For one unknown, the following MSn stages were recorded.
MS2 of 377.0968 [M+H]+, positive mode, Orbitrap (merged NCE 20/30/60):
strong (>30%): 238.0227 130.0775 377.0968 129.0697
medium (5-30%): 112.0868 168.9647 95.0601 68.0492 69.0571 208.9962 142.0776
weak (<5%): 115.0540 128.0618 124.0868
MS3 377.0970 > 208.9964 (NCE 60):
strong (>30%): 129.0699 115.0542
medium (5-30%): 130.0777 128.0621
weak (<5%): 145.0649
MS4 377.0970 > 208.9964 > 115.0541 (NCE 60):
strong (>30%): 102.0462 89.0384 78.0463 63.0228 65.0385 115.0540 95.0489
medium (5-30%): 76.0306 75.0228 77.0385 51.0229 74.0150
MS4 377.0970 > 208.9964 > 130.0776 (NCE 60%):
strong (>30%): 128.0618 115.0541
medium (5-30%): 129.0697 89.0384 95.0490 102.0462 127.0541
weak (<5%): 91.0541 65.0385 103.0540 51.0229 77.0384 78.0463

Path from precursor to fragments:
C17H22BrN4O+ -(C7H12N4O)-> C10H10Br+ -(CH3Br)-> C9H7+
C17H22BrN4O+ -(C7H12N4O)-> C10H10Br+ -(Br)-> C10H10+
Formula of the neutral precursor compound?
C17H21BrN4O
Annotated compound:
2-[2-(3-bromophenyl)pyrrolidin-1-yl]-N-(3,5-dimethyl-1H-pyrazol-4-yl)acetamide
Putative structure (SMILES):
Cc1n[nH]c(C)c1NC(=O)CN1CCCC1c1cccc(Br)c1
